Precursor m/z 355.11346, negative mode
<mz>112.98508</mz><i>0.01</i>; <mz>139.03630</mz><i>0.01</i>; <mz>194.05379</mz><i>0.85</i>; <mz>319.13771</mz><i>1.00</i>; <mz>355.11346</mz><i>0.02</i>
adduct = [M+Cl]-
candidate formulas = C16H26F2S2 (-1.1 ppm), C15H22F2O5 (+1.7 ppm), C9H15F3N10 (+2.3 ppm), C16H18F2N4O (-2.5 ppm), C18H22ClFN2 (-4.7 ppm); 19 CHNOPSFCl formulas within 5 ppm
formula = C16H18F2N4O
fragments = 319.13771 C16H17F2N4O-; 194.05379 C9H6F2N3-
smiles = O=C(CCC1CCNC1)Nc1cc(-c2cc(F)cc(F)c2)[nH]n1
instrument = Orbitrap ID-X
collision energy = stepped or merged NCE 15/20/60
